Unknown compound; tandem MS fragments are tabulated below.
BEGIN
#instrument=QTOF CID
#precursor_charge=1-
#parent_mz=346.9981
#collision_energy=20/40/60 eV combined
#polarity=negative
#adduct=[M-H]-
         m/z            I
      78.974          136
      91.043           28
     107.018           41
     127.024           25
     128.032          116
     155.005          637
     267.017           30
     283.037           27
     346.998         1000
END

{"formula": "C12H10F2N2O4S2", "groups": "aniline nitrogen, sulfonamide, benzene ring, aryl fluoride", "smiles": "NS(=O)(=O)c1cccc(S(=O)(=O)Nc2ccc(F)cc2F)c1"}
